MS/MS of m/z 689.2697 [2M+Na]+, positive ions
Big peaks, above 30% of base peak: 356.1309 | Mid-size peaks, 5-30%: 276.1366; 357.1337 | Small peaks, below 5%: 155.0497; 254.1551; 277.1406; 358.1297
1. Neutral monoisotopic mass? 333.1399
2. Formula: C18H23NO3S
3. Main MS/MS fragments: 276.1366 C17H19NNaO+, 155.0497 C6H12NaOS+
4. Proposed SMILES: c1ccc2ccc(C(=O)NCC(CC)(CC)S(C)(=O)=O)cc2c1
5. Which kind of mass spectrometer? Bruker timsTOF Pro 2
6. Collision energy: 20/40/60 eV combined
7. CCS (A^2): 255.1
